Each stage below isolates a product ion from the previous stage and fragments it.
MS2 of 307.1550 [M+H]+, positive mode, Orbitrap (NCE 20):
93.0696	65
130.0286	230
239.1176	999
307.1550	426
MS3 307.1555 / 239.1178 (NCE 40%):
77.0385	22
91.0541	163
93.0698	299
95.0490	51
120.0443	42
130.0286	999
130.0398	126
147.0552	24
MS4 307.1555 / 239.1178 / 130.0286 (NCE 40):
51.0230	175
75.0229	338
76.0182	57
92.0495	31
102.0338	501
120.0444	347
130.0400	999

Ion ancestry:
C18H19N4O+, minus C3H4N2 gives C15H15N2O+, minus C7H11N gives C8H4NO+
- Provide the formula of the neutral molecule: C18H18N4O
- Compound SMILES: N#Cc1cccc(C(=O)N2C3CCC2CC(n2cccn2)C3)c1
